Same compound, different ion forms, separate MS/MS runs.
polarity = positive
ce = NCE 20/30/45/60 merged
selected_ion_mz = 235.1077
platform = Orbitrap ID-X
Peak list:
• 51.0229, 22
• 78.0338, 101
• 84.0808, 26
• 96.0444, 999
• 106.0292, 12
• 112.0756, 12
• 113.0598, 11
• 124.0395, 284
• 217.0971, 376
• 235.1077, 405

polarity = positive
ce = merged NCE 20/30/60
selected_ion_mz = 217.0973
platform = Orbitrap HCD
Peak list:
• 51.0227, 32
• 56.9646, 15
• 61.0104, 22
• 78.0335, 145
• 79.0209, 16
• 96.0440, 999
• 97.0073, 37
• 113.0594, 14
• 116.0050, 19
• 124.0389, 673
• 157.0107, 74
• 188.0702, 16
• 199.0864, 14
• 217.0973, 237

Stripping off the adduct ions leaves 234.1004 from 235.1077 as [M+H]+; 234.1006 from 217.0973 as [M+H-H2O]+.
What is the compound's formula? C12H14N2O3
Interpreted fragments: from the [M+H]+ precursor, 217.0971 C12H13N2O2+; 124.0395 C6H6NO2+; 96.0444 C5H6NO+; 78.0338 C5H4N+
Assigned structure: O=C(O)C1CCCN(C(=O)c2ccccn2)C1
